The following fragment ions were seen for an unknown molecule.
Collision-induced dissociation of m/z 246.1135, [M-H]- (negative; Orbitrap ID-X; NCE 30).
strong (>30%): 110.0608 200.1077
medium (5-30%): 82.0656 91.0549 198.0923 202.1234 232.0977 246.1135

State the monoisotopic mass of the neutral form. 247.1208. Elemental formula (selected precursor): C14H16NO3-. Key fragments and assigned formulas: 232.0977 C13H14NO3-, 202.1234 C13H16NO-, 200.1077 C13H14NO-, 198.0923 C13H12NO-, 110.0608 C6H8NO-, 91.0549 C7H7-, 82.0656 C5H8N-. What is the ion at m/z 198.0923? C13H12NO-. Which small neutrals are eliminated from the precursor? CO2 (carbon dioxide) to 202.1234, CH2O2 (formic acid (or H2O + CO)) to 200.1077. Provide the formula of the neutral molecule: C14H17NO3. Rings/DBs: 7. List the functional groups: carboxylic acid; amide; benzene ring; piperidine. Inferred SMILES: Cc1ccc(C(=O)N2CCCCC2C(=O)O)cc1. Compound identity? 1-(4-METHYLBENZOYL)PIPERIDINE-2-CARBOXYLIC ACID.
